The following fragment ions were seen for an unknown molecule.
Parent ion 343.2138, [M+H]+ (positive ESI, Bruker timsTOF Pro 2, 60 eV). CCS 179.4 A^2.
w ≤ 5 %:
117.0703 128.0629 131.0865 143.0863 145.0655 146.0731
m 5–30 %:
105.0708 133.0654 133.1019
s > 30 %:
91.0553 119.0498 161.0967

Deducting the [M+H]+ adduct from the precursor gives 343.2138 - 1.0073 = 342.2065 Da.
Of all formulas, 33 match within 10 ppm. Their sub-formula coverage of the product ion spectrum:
C16H27FN4O3 -0.6 ppm, 98%
C17H31N2O3P -2.1 ppm, 98%
C19H26N4O2 +2.8 ppm, 100%
C12H23FN10O +7.3 ppm, 100%
Candidate C19H26N4O2 preferred (+2.8 ppm, RDBE 9); candidates such as C12H23FN10O achieve the same coverage only with more heteroatom kinds.
Product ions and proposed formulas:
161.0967 C11H13O+, loss of C8H14N4O
146.0731 C8H8N3+, loss of C11H19NO2
143.0863 C11H11+, loss of C8H16N4O2
133.1019 C10H13+, loss of C9H14N4O2
133.0654 C9H9O+, loss of C10H18N4O
128.0629 C10H8+, loss of C9H19N4O2
119.0498 C8H7O+, loss of C11H20N4O
105.0708 C8H9+, loss of C11H18N4O2
91.0553 C7H7+, loss of C12H20N4O2; benzyl/tropylium
Interpreted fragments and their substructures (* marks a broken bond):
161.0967 *Cc1cccc2c1OC(C)(C)C2
The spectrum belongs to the C19H26N4O2 compound COC1CC(c2nncn2C)N(Cc2cccc3c2OC(C)(C)C3)C1.
Can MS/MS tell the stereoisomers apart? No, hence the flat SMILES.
